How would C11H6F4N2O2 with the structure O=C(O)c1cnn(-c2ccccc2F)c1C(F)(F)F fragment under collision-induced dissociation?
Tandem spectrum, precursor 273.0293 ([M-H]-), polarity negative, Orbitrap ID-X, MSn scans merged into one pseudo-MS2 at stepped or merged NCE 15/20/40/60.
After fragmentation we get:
strong (>30%): 209.0326 [C10H4F3N2-] 229.0391 [C10H5F4N2-]
medium (5-30%): 68.9956 [CF3-] 104.9955 139.0300 [C9H3N2-] 159.0362 [C9H4FN2-] 189.0266 [C10H3F2N2-] 64.0066 [C3N2-]
